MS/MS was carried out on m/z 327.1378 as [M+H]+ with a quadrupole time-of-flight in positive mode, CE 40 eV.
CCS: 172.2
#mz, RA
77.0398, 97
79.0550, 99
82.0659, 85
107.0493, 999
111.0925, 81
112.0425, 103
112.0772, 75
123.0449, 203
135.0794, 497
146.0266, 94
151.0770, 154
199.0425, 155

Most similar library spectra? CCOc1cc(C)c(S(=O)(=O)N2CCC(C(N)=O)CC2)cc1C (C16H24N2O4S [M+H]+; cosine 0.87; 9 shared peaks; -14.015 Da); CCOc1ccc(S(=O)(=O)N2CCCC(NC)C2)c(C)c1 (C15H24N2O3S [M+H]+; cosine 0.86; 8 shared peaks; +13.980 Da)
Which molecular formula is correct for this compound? C15H22N2O4S
Determine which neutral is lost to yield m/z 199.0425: C6H12N2O
Common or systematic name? 1-(2-ethoxy-4-methylbenzenesulfonyl)piperidine-4-carboxamide
Which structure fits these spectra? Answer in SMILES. c1(OCC)cc(C)ccc1S(=O)(=O)N1CCC(C(N)=O)CC1
